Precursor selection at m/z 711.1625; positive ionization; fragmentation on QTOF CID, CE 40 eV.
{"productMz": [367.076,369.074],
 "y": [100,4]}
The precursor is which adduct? [2M+Na]+. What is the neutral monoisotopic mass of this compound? 344.0864. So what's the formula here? C14H20N2O4S2.
